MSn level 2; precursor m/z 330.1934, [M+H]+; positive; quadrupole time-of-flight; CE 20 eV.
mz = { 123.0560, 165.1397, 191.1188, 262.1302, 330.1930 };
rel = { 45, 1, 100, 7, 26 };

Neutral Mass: 329.1852
Precursor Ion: C17H24N5O2+
Fragments: 262.1302 C12H16N5O2+; 191.1188 C11H15N2O+; 123.0560 C6H7N2O+
Formula: C17H23N5O2
Rdbe: 9
Groups: amide, pyrazole
Smiles: n1cc(C(=O)NCc2noc(C3CC3)n2)c(CC)n1C1CCCC1
